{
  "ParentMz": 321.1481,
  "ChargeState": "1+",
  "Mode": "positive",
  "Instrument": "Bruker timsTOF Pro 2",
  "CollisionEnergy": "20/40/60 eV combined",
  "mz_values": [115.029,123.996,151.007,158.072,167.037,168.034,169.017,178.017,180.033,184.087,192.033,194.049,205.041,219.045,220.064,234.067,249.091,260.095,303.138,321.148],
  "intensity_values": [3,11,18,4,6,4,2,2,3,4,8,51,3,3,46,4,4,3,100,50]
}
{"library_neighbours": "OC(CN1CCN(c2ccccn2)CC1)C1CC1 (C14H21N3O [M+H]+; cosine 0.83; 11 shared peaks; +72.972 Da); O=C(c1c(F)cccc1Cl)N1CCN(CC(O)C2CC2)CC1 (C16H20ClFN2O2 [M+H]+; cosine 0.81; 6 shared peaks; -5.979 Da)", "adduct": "[M+H]+", "formula": "C16H21ClN4O", "fragments": "303.138 C16H20ClN4+, 220.064 C11H11ClN3+, 194.049 C9H9ClN3+, 151.007 C7H4ClN2+, 123.996 C6H3ClN+", "smiles": "c1(C#N)cc(Cl)c(N2CCN(CC(O)C3CC3)CC2)nc1C", "name": "5-chloro-6-[4-(2-cyclopropyl-2-hydroxyethyl)piperazin-1-yl]-2-methylpyridine-3-carbonitrile"}
